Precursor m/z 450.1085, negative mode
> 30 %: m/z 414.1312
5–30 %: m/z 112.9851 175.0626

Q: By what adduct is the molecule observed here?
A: [M+Cl]-
Q: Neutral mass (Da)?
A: 415.1393
Q: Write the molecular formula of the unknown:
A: C21H17N7O3
Q: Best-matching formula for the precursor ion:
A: C21H17ClN7O3-
Q: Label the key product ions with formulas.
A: 414.1312 C21H16N7O3-; 175.0626 C8H7N4O-
Q: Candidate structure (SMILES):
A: c1cnccc1NC(=O)c1cccc(NC(=O)c2cnn(-c3ccc(=O)[nH]n3)c2C)c1
Q: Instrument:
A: Orbitrap ID-X
Q: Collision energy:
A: NCE 20%
